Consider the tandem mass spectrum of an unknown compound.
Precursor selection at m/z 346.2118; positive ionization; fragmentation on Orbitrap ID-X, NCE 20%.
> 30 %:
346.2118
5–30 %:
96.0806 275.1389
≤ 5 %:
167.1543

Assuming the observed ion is [M+H]+, M is 346.2118 - 1.0073 = 345.2045 Da.
For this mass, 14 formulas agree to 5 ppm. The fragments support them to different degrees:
C14H28ClN7O +0.4 ppm, 100%
C13H28N7O2P +0.9 ppm, 100%
C17H29F2N3S -1.5 ppm, 100%
C19H27N3O3 -2.1 ppm, 100%
Tied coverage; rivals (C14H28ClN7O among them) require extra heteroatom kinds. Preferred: C19H27N3O3, -2.1 ppm, RDBE 8.
MS2 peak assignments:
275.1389 C15H19N2O3+, loss of pyrrolidine (C4H9N)
96.0806 C6H10N+, loss of C13H18N2O3
Interpreted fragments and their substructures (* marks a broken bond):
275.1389 *C1CCN(CC(=O)Nc2ccccc2C(=O)OC)CC1
These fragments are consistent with methyl 2-({[4-(1-pyrrolidinyl)-1-piperidinyl]acetyl}amino)benzoate, C19H27N3O3 (COC(=O)c1ccccc1NC(=O)CN1CCC(N2CCCC2)CC1).
